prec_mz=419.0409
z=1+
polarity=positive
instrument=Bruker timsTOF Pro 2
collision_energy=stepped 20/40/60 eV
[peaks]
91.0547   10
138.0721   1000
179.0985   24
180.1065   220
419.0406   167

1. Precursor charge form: [M+H]+
2. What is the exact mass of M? 418.0321
3. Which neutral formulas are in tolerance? C14H13F6N2O2PS (-0.8 ppm), C14H21Cl2O8P (-3.6 ppm), C17H17Cl2FN2O3S (+3.7 ppm); 318 CHNOPSFCl formulas within 10 ppm
4. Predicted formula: C17H17Cl2FN2O3S
5. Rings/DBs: 9
6. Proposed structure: COc1c(S(=O)(=O)N2CCN(c3ccccc3F)CC2)ccc(Cl)c1Cl
